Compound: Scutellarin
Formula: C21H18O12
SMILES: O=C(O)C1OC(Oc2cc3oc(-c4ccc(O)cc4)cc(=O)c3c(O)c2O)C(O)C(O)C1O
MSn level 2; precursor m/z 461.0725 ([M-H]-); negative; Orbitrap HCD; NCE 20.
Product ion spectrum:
MAJOR [30-100%]: 285.039
MODERATE [5-30%]: 85.029, 113.024, 175.024
